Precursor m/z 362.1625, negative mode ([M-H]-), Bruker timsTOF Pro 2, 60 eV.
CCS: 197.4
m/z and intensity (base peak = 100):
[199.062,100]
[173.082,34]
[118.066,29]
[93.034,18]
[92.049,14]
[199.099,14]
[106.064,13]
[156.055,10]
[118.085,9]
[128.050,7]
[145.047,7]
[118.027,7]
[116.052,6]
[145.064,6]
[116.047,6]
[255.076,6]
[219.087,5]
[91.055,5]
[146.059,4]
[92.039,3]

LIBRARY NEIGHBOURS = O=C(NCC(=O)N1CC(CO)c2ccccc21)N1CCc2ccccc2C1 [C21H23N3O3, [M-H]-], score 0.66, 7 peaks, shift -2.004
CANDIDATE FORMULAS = C20H21N5O2 (+0.7 ppm), C20H29NOS2 (+2.0 ppm), C16H29NO6S (-4.9 ppm), C13H26FN7S2 (+6.2 ppm), C17H22F5N3 (-9.9 ppm); 55 CHNOPSFCl formulas within 10 ppm
FORMULA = C20H21N5O2
SMILES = c1(N2CCOCC2)ccccc1C(=O)Nc1cccc(-c2n[nH]c(C)n2)c1
NAME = N-[3-(5-methyl-1H-1,2,4-triazol-3-yl)phenyl]-2-(morpholin-4-yl)benzamide
